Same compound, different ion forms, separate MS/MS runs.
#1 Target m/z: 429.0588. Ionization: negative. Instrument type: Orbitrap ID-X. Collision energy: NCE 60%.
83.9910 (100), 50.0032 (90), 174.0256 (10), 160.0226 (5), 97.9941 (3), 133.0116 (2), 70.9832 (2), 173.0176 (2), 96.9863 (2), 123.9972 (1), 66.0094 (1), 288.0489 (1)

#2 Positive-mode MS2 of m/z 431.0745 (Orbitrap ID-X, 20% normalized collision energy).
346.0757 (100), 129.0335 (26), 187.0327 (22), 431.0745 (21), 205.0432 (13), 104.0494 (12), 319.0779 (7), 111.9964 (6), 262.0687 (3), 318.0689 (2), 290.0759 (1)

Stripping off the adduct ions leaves 430.0661 from 429.0588 as [M-H]-; 430.0672 from 431.0745 as [M+H]+.
{"formula": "C21H14N6OS2", "fragments": "from the [M+H]+ precursor, 346.0757 C18H12N5OS+, 111.9964 C3H2N3S+", "smiles": "O=c1c(N=Nc2nccs2)c(-c2ccccc2)[nH]n1-c1nc(-c2ccccc2)cs1", "name": "BTSA1"}
